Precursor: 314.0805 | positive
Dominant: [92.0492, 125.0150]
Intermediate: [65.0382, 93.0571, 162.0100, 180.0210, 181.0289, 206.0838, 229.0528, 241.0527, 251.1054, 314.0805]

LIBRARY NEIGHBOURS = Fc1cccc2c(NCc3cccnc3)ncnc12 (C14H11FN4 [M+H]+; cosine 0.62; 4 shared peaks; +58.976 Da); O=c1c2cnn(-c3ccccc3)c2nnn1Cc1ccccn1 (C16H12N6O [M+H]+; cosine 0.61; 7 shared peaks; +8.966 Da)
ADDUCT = [M+H]+
CANDIDATE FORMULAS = C15H12ClN5O (+0.6 ppm), C12H12F5NO3 (-1.6 ppm), C11H13FN5O3P (-2.5 ppm); 28 CHNOPSFCl formulas within 5 ppm
FORMULA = C15H12ClN5O
PRECURSOR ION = C15H13ClN5O+
SMILES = n1c(C(=O)NCc2ccccc2Cl)nnn1-c1ccccc1
INSTRUMENT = Orbitrap ID-X
COLLISION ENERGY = merged NCE 15/20/60
